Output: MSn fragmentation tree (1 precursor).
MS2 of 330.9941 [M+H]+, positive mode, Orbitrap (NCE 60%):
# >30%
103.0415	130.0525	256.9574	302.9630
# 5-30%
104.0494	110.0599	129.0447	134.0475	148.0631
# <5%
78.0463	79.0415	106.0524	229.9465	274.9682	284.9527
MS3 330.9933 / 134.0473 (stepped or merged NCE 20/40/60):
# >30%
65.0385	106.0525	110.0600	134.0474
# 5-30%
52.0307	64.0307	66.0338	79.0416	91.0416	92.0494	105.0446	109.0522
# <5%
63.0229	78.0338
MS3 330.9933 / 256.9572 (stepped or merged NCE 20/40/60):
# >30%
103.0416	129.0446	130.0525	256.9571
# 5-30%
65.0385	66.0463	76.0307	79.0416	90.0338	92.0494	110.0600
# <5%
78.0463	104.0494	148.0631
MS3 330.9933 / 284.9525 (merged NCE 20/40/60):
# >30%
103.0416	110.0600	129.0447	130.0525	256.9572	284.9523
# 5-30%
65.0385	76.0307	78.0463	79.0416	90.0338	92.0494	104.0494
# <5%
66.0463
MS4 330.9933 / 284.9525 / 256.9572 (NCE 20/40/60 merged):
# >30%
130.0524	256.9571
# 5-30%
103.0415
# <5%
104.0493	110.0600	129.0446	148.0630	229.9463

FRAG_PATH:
C11H12IN2O2+, minus C3H6O2 gives C8H6IN2+
C11H12IN2O2+, minus C2H6O gives C9H6IN2O+, minus CO gives C8H6IN2+
Chemical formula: C11H11IN2O2. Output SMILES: CCOC(=O)c1nc2cc(C)ccn2c1I.
